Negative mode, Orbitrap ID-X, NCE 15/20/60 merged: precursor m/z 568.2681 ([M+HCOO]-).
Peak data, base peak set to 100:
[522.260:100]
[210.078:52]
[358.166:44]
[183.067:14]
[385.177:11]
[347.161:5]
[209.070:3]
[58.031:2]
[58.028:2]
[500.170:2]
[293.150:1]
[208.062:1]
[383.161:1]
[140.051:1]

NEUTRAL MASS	523.2696
PRECURSOR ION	C31H34N7O4-
FRAGMENTS	522.260 C30H32N7O2-, 385.177 C22H21N6O-, 183.067 C10H7N4-
NEUTRAL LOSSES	CH2O2 (formic acid from the adduct) to 522.260
FORMULA	C30H33N7O2
RDBE	18
GROUPS	amide; aniline nitrogen; benzene ring; piperidine; pyrazole; pyrimidine
SMILES	C=CC(=O)N1CCCC(n2nc(-c3cccc(C(=O)Nc4ccc(C(C)C)c(C)c4)c3)c3c(N)ncnc32)C1
